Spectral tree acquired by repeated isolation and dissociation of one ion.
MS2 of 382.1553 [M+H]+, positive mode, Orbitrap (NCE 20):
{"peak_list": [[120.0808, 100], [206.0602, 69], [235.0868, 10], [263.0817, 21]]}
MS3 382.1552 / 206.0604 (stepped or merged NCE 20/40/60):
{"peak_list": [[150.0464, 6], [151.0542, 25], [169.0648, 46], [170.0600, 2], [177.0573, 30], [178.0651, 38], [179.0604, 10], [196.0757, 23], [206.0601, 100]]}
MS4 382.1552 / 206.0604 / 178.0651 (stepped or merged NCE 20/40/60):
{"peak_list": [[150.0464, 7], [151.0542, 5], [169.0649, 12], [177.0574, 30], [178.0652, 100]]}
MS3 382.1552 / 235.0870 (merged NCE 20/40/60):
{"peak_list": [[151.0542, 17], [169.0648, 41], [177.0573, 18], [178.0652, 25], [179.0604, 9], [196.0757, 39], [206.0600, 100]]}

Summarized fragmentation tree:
C24H20N3O2+, minus C10H12N2O gives C14H8NO+, minus CO gives C13H8N+
C24H20N3O2+, minus C9H9NO gives C15H11N2O+
- What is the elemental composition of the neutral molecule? C24H19N3O2
- Structure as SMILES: N#Cc1ccccc1-c1ccccc1C(=O)NCC(=O)N1CCc2ccccc21
